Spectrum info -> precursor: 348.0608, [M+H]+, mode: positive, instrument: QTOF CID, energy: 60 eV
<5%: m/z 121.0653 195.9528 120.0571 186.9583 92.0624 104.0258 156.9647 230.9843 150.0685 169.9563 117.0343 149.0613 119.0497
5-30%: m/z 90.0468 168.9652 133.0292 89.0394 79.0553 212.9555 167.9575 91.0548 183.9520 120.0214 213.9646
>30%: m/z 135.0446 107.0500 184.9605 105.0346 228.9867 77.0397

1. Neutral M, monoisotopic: 347.0532
2. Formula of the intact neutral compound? C14H19BrFNO3
3. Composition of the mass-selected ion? C14H20BrFNO3+
4. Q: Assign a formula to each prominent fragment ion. 168.9652 C7H6Br+, 135.0446 C8H7O2+, 90.0468 C7H6+
5. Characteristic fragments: 121.0653 = methoxybenzyl, 91.0548 = benzyl/tropylium
6. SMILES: COc1ccc(CN2CC(F)CC2CO)c(Br)c1OC
